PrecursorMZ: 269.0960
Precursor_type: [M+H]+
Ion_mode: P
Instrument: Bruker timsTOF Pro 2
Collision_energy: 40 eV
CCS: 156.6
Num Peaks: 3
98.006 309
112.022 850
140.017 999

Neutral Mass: 268.0882
Candidate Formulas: C12H16N2O3S (+2.1 ppm), C9H17FN2O4S (-2.2 ppm), C14H14F2O3 (-8.9 ppm); 28 CHNOPSFCl formulas within 10 ppm
Formula: C12H16N2O3S
Fragments: 140.017 C6H6NOS+; 112.022 C5H6NS+; 98.006 C4H4NS+
Rdbe: 6
Smiles: C(=O)(CCc1nccs1)N1CCCC(C(=O)O)C1
Name: 1-[3-(1,3-thiazol-2-yl)propanoyl]piperidine-3-carboxylic acid
